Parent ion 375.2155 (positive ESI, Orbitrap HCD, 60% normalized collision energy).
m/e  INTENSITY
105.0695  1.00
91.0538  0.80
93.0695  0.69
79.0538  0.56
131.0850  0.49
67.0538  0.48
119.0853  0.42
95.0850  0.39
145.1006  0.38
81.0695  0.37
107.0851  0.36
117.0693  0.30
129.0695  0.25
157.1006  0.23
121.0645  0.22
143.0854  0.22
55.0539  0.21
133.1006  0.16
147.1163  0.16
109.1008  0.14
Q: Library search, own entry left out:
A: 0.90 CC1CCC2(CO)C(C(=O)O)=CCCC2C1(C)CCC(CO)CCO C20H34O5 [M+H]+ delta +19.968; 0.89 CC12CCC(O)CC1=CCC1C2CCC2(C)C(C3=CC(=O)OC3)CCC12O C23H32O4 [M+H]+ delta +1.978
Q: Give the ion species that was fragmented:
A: [M+H-H2O]+
Q: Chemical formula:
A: C22H32O6
Q: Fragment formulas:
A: 131.0850 C10H11+, 105.0695 C8H9+, 93.0695 C7H9+, 91.0538 C7H7+, 79.0538 C6H7+
Q: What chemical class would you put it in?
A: Prenol lipids
Q: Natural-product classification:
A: Terpenoids > Diterpenoids
Q: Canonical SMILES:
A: CC(=O)OCC12CCC(C)C(C)(CCC3=CC(=O)OC3)C1CC(O)C=C2CO
Q: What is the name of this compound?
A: Blinin
